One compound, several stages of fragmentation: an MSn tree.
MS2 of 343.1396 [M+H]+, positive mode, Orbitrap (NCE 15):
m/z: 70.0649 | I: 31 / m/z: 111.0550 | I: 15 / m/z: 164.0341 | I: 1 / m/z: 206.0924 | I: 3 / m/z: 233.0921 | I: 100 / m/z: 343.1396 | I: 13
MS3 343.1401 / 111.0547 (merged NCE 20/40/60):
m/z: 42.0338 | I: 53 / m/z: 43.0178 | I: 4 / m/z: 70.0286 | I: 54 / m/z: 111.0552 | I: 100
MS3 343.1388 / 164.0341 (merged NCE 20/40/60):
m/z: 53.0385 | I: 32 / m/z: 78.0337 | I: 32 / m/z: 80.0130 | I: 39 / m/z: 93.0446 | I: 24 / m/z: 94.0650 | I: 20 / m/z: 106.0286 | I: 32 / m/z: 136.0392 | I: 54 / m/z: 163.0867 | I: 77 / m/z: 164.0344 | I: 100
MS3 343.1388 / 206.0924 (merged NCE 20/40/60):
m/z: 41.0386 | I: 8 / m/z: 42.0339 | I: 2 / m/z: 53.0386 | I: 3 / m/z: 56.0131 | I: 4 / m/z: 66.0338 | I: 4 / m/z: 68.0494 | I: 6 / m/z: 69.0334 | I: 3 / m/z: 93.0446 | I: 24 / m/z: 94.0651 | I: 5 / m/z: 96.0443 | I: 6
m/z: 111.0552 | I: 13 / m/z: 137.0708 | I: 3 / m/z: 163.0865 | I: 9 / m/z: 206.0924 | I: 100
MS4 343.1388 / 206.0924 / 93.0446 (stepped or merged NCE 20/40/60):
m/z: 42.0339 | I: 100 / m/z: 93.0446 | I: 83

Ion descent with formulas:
C17H19N4O4+, minus C12H12N2O3 gives C5H7N2O+
C17H19N4O4+, minus C9H13N3O gives C8H6NO3+
C17H19N4O4+, minus C7H7NO2 gives C10H12N3O2+, minus C5H7NO2 gives C5H5N2+
- Formula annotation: C17H18N4O4
- Best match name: N-(2H-1,3-benzodioxol-5-yl)-3-[(2-methylpyrimidin-4-yl)oxy]pyrrolidine-1-carboxamide
- Inferred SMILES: Cc1nccc(OC2CCN(C(=O)Nc3ccc4c(c3)OCO4)C2)n1
